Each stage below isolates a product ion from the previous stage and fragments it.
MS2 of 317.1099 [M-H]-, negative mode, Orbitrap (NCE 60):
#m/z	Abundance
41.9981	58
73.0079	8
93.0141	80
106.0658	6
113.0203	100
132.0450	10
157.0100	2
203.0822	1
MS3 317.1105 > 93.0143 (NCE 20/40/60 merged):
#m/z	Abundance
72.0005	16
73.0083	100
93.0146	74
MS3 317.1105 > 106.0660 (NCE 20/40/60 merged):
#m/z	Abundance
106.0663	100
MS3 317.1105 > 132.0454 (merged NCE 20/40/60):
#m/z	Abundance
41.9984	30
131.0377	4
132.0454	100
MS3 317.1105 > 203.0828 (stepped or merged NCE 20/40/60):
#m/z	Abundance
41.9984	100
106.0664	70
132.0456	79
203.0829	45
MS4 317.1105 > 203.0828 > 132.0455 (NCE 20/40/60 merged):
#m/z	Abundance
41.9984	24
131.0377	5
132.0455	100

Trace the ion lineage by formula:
C17H15F2N2O2- -(C11H13FN2O2)-> C6H2F-
C17H15F2N2O2- -(C10H7F2NO2)-> C7H8N-
C17H15F2N2O2- -(C9H9F2NO)-> C8H6NO-
C17H15F2N2O2- -(C6H4F2)-> C11H11N2O2- -(C3H5NO)-> C8H6NO-
1. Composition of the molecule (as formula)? C17H16F2N2O2
2. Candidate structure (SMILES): CCNC(=O)c1ccc(C)c(NC(=O)c2cccc(F)c2F)c1
